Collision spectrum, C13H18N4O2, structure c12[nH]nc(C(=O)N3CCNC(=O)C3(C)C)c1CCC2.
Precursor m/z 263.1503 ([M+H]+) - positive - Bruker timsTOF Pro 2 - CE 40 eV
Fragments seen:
W, up to 5% at m/z 84.0816 [C5H10N+].
M, 5 to 30% at m/z 69.0335 [C4H5O+] 77.0396 112.0760 [C6H10NO+] 134.0721 [C7H8N3+] 177.1144 [C9H13N4+] 178.0979 [C9H12N3O+].
S, over 30% at m/z 135.0562 [C7H7N2O+].
Collision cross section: 160.8
